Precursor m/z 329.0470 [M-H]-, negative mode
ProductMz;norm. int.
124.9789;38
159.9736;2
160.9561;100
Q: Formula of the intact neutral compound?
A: C14H16Cl2N2O3
Q: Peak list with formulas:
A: 160.9561 C6H3Cl2O-, 124.9789 C6H2ClO-
Q: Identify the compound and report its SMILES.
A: C1CCC(CNC(=O)COc2ccc(Cl)cc2Cl)NC1=O
Q: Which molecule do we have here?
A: 2-(2,4-dichlorophenoxy)-N-{[(2R)-6-oxopiperidin-2-yl]methyl}acetamide
Q: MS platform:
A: Bruker timsTOF Pro 2
Q: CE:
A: 60 eV
Q: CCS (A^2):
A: 177.0
